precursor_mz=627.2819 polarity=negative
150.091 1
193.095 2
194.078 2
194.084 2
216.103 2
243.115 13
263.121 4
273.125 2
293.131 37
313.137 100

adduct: [2M-H]-
formula: C15H20F2N2O3
precursor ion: C30H39F4N4O6-
rdbe: 6
groups: amide, alcohol, pyridine, pyrrolidine
name: 4-[4,4-difluoro-2-(hydroxymethyl)pyrrolidine-1-carbonyl]-6-(2-methylpropyl)pyridin-2-ol
smiles: CC(C)Cc1cc(C(=O)N2CC(F)(F)CC2CO)cc(O)n1
instrument: Bruker timsTOF Pro 2
collision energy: 20/40/60 eV combined
ccs: 237.1
